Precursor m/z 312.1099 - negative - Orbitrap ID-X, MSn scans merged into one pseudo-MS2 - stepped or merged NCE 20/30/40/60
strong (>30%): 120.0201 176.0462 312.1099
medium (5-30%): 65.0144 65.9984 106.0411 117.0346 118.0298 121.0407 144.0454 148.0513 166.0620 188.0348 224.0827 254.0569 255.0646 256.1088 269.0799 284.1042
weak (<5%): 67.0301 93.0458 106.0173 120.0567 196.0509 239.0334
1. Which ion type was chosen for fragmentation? [M-H]-
2. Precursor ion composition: C15H14N5O3-
3. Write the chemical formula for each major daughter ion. 117.0346 C8H5O-
4. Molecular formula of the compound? C15H15N5O3
5. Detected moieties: ketone, methoxy, benzene ring, pyrimidine
6. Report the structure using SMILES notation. CCn1nnc2c(=O)n(CC(=O)c3ccc(OC)cc3)cnc21
